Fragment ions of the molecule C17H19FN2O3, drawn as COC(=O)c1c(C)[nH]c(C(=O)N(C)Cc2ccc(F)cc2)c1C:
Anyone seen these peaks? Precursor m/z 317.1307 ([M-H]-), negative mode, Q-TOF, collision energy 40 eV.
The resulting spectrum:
| m/z | rel. int. |
|---|---|
| 317.131 | 19 |
| 258.118 | 20 |
| 229.090 | 8 |
| 180.067 | 7 |
| 179.059 | 9 |
| 151.064 | 100 |
| 150.079 | 6 |
| 149.048 | 13 |
| 137.049 | 7 |
| 121.054 | 24 |
| 93.059 | 12 |
| 92.052 | 5 |
